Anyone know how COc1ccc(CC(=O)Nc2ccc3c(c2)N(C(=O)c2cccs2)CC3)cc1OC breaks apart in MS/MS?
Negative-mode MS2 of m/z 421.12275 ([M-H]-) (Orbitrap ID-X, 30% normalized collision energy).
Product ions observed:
strong (>30%): 136.05215 [C8H8O2-]
medium (5-30%): 159.05543 [C9H7N2O-] 269.03775 [C14H9N2O2S-] 302.02976 421.12192 [C23H21N2O4S-]
weak (<5%): 121.02879 [C7H5O2-] 151.07576 [C9H11O2-] 177.05495 [C10H9O3-] 261.05853
